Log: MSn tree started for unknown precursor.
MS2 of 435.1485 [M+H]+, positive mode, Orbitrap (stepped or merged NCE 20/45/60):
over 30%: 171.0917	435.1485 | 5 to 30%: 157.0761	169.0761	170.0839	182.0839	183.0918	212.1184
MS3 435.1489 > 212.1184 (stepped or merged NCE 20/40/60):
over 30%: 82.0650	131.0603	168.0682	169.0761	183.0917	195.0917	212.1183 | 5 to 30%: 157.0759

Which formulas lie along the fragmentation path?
C23H23N4O3S+ -(C10H9NO3S)-> C13H14N3+
1. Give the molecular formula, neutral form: C23H22N4O3S
2. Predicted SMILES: c1oc(C)nc1-c1ccc(S(=O)(=O)N2CCC(c3ccc4cccnc4n3)CC2)cc1
3. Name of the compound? 2-{1-[4-(2-methyl-1,3-oxazol-4-yl)benzenesulfonyl]piperidin-4-yl}-1,8-naphthyridine
